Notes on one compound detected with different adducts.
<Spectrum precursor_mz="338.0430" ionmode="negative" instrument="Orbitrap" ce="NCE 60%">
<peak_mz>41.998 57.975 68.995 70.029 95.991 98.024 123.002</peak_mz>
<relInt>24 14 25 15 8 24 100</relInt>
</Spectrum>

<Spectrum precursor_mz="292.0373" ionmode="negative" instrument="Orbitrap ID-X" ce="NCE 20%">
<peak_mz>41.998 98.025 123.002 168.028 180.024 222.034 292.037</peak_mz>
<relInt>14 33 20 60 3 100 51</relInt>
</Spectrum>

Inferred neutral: 293.0448 from 338.0430 as [M+HCOO]-; 293.0446 from 292.0373 as [M-H]-
Assigned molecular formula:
C10H10F3N3O2S
Main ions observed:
from the [M+HCOO]- precursor, 98.024 C4H4NO2-; 70.029 C3H4NO-; 68.995 CF3-; 41.998 CNO-
Molecular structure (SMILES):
c1ncn2c(C(=O)NCC(C)(O)C(F)(F)F)csc12
